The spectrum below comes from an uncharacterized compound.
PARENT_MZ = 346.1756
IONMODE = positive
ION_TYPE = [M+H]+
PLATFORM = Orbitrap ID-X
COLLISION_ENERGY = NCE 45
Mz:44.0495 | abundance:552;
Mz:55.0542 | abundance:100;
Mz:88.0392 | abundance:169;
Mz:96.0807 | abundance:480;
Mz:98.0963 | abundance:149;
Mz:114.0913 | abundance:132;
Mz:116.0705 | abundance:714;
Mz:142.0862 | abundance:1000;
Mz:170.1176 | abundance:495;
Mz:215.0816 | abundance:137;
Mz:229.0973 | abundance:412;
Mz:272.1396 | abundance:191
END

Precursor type [M+H]+; M(neutral) = 346.1756 - 1.0073 = 345.1683 Da.
24 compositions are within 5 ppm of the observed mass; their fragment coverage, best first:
C18H23N3O4 -1.5 ppm, 100%
C9H25FN7O4P -1.9 ppm, 100%
C11H20FN9O3 +2.9 ppm, 100%
C12H24N7O3P +1.4 ppm, 97%
Equal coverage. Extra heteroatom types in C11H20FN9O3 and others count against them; C18H23N3O4 stands (-1.5 ppm, RDBE 9).
Peak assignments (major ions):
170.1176 C9H16NO2+, loss of C9H8N2O2
142.0862 C7H12NO2+, loss of C11H12N2O2
116.0705 C5H10NO2+, loss of C13H14N2O2
96.0807 C6H10N+, loss of C12H14N2O4
44.0495 C2H6N+, loss of C16H18N2O4
Product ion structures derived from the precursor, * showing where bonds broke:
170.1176 *C1CCN(CC(=O)OCC)CC1
96.0807 *CN1CCC(*)CC1
Taken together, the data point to CCOC(=O)CN1CCC(N2CC(=O)N(c3ccccc3)C2=O)CC1 (C18H23N3O4).
